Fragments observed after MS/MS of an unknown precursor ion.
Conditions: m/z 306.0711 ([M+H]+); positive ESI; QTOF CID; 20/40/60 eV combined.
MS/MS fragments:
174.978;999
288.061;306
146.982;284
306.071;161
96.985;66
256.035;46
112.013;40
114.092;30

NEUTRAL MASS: 305.0630
PRECURSOR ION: C13H15ClF2NO3+
FRAGMENTS: 288.061 C13H13ClF2NO2+, 174.978 C7H2ClF2O+, 146.982 C6H2ClF2+
NEUTRAL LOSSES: H2O (water) to 288.061
FORMULA: C13H14ClF2NO3
RDBE: 6
GROUPS: amide; alcohol; methoxy; benzene ring; pyrrolidine; aryl fluoride; aryl chloride
SMILES: COC1CC(CO)N(C(=O)c2cc(F)c(F)cc2Cl)C1
NAME: [(2S,4S)-1-(2-chloro-4,5-difluorobenzoyl)-4-methoxypyrrolidin-2-yl]methanol
